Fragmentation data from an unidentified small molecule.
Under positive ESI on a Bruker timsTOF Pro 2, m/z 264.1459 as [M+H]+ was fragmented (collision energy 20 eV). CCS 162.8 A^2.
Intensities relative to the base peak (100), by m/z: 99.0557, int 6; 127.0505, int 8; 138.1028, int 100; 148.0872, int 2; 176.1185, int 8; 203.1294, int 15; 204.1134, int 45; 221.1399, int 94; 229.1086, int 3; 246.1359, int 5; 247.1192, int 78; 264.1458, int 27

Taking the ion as [M+H]+, the neutral mass is 264.1459 - 1.0073 = 263.1386 Da.
Q: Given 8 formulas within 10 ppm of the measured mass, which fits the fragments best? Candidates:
C12H17N5O2 +1.5 ppm, 98%
C9H18FN5O3 -2.8 ppm, 33%
C12H25NOS2 +3.3 ppm, 48%
C10H22N3O3P -4.8 ppm, 31%
C12H25NOS2 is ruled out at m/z 204.1134, a fragment that C12H17N5O2 explains as C11H14N3O+.
Scoring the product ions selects C12H17N5O2 (mass error +1.5 ppm, RDBE 7).
Fragment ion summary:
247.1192 C12H15N4O2+, loss of ammonia (H3N)
221.1399 C11H17N4O+, loss of isocyanic acid (CHNO)
204.1134 C11H14N3O+, loss of CH4N2O
203.1294 C11H15N4+, loss of CH3NO2
138.1028 C7H12N3+, loss of C5H6N2O2
Matched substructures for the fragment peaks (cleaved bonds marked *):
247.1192 *C(=O)NC1(C(=O)Nc2cc3n(n2)CCCC3)CC1
221.1399 *NC1(C(=O)Nc2cc3n(n2)CCCC3)CC1
204.1134 *C1(C(=O)Nc2cc3n(n2)CCCC3)CC1
138.1028 *Nc1cc2n(n1)CCCC2
The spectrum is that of 1-(carbamoylamino)-N-{4H,5H,6H,7H-pyrazolo[1,5-a]pyridin-2-yl}cyclopropane-1-carboxamide, C12H17N5O2, SMILES NC(=O)NC1(C(=O)Nc2cc3n(n2)CCCC3)CC1.
